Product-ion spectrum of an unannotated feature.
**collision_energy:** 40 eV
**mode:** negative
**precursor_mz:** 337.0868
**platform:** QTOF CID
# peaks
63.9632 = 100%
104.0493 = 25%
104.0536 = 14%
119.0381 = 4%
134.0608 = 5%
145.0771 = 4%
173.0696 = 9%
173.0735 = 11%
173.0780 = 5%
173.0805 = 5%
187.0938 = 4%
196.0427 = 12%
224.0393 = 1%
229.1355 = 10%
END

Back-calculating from [M-H]-, 337.0868 + 1.0073 yields a neutral mass of 338.0941 Da.
Exam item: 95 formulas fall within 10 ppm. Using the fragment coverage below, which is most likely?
C15H18N2O5S +1.3 ppm, 98%
C10H21F3N2O3S2 -1.5 ppm, 83%
C12H19FN2O6S -2.1 ppm, 98%
C10H19ClN6O3S +3.8 ppm, 90%
Result: C15H18N2O5S (+1.3 ppm, RDBE 8). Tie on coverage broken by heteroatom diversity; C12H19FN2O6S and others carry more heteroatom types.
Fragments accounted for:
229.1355 C14H17N2O-, loss of CO4S
196.0427 C9H10NO2S-, loss of C6H7NO3
173.0735 C10H9N2O-, loss of C5H8O4S
145.0771 C9H9N2-, loss of C6H8O5S
134.0608 C8H8NO-, loss of C7H9NO4S
104.0493 C7H6N-, loss of C8H11NO5S
63.9632 O2S-, loss of C15H17N2O3
Here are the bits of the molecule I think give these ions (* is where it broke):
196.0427 *c1ccc(N2CCCS2(=O)=O)cc1
Correct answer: O=C(O)C1CCCN1C(=O)c1ccc(N2CCCS2(=O)=O)cc1 with formula C15H18N2O5S
